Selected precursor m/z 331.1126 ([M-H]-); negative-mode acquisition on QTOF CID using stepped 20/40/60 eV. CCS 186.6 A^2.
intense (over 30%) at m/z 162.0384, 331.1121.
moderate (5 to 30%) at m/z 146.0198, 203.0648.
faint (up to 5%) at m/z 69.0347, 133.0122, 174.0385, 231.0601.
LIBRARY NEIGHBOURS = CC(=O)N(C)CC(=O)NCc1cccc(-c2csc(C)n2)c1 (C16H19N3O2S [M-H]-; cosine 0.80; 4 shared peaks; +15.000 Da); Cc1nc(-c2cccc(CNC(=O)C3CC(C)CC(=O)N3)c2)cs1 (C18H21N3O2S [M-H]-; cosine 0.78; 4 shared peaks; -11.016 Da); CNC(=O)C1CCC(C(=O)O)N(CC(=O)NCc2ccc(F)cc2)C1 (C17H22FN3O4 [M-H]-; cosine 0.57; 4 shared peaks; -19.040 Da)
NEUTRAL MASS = 332.1195
FORMULA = C17H20N2O3S
SMILES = Cc1nc(-c2cccc(CNC(=O)C3(O)CCOCC3)c2)cs1
